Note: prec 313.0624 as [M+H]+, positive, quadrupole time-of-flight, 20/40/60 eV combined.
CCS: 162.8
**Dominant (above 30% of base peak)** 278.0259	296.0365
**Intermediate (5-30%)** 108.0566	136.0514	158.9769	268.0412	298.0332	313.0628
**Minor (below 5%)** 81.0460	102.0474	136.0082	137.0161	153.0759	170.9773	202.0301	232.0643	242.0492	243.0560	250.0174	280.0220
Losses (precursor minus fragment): H3N (ammonia) to 296.0365. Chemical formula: C13H14Cl2N4O. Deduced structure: Cn1cc(C(N)=O)c(NCCc2cc(Cl)cc(Cl)c2)n1.
